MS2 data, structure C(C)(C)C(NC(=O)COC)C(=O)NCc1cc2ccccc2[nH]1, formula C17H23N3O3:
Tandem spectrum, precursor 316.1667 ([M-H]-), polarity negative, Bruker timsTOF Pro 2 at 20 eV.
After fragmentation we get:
# +++ (> 30 %)
316.167 [C17H22N3O3-] / 187.108 [C8H15N2O3-]
# ++ (5–30 %)
145.077 [C9H9N2-]
# + (≤ 5 %)
244.146 [C14H18N3O-]
